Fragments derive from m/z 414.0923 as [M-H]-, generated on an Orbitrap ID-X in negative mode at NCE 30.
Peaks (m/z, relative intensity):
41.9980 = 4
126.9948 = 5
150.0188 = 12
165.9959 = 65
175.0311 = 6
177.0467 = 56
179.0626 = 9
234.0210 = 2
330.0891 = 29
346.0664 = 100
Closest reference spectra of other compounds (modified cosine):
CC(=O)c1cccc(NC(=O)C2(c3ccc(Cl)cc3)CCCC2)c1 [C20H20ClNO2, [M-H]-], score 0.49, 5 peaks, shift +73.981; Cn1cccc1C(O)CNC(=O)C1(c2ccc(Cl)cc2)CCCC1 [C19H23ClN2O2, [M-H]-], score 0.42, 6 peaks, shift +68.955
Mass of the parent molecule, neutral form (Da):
415.1009
Identify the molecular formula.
C22H22ClNO3S
Proposed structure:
O=C(NCC(O)(c1ccsc1)c1ccco1)C1(c2ccc(Cl)cc2)CCCC1
